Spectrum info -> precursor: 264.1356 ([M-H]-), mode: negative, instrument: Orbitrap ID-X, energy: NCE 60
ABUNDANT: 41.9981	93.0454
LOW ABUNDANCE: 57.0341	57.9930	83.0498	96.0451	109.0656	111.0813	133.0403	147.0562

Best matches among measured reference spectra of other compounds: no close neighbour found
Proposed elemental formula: C13H19N3O3
Can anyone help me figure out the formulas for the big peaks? 93.0454 C5H5N2-, 41.9981 CNO-
Which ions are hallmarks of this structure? 41.9981 = cyanate
Unsaturation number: 6
Class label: Organoheterocyclic compounds > Pyridines and derivatives
Structure, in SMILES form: O=C(CCCCCCC(=O)Nc1cccnc1)NO
Molecule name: pyroxamide
